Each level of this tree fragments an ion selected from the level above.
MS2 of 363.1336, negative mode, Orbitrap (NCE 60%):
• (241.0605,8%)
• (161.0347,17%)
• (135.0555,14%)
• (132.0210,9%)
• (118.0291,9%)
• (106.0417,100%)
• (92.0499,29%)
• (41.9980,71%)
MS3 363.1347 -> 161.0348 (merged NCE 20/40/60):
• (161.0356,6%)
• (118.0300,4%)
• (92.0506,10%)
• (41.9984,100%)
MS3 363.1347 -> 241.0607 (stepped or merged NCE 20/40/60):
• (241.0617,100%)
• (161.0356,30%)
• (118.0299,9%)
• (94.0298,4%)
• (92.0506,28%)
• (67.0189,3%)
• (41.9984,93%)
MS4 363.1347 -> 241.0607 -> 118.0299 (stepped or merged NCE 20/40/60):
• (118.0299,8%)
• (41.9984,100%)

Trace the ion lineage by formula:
C21H19N2O4- -(C13H14O2)-> C8H5N2O2-
C21H19N2O4- -(C8H10O)-> C13H9N2O3- -(C6H5NO2)-> C7H4NO-
So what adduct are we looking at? [M-H]-
What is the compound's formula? C21H20N2O4
SMILES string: COc1ccc(CC(=O)Nc2cccc(C(=O)NCc3ccco3)c2)cc1
